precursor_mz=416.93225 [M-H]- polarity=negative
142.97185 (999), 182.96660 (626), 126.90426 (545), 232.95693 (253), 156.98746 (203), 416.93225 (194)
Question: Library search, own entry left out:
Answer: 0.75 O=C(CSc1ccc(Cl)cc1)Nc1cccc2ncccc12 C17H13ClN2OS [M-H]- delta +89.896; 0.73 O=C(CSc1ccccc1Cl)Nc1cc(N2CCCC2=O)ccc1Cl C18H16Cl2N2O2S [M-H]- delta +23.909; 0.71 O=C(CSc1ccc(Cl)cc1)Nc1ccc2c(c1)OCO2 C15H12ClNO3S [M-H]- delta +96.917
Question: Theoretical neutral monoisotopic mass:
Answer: 417.9404
Question: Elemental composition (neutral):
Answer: C14H12ClIN2OS
Question: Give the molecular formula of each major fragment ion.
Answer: 232.95693 C6H6IN2-, 142.97185 C6H4ClS-, 126.90426 I-
Question: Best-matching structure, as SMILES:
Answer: Cc1cc(I)cnc1NC(=O)CSc1ccc(Cl)cc1
Question: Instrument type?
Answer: Orbitrap ID-X
Question: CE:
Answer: merged NCE 20/30/60
